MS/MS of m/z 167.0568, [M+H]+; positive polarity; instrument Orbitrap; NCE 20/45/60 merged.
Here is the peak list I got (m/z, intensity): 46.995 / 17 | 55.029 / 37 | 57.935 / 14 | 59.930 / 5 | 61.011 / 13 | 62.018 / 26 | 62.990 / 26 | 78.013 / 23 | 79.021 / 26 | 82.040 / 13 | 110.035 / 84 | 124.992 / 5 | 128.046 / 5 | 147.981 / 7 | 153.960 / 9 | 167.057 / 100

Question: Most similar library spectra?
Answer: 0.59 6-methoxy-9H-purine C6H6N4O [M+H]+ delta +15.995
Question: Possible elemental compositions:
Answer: C6H6N4O2 (+2.7 ppm)
Question: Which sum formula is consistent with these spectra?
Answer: C6H6N4O2
Question: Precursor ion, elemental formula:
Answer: C6H7N4O2+
Question: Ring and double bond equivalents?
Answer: 6
Question: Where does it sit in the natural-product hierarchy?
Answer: Alkaloids > Pseudoalkaloids
Question: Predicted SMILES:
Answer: n1c[nH]c2c(=O)n(C)c(=O)[nH]c12
Question: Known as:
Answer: 1-methylxanthine
Question: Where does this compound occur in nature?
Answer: Camellia sinensis
